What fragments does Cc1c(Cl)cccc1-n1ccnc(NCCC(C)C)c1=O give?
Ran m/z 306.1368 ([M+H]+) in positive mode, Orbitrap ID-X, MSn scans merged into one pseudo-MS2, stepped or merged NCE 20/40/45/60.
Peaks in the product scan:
DOMINANT (30-100%) at m/z 236.0584 [C11H11ClN3O+]	306.1368 [C16H21ClN3O+].
INTERMEDIATE (5-30%) at m/z 208.0636 [C10H11ClN3+]	131.0729	200.0818 [C11H10N3O+]	130.0650	82.0398 [C3H4N3+]	67.0290 [C3H3N2+].
